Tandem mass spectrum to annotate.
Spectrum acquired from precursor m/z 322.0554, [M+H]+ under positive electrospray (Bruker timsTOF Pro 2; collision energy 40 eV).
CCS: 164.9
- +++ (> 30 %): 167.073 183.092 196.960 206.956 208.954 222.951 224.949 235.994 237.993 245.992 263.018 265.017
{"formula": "C14H16BrN3O", "smiles": "CNC(=O)C1CCCC1Nc1ccc(Br)cc1C#N"}
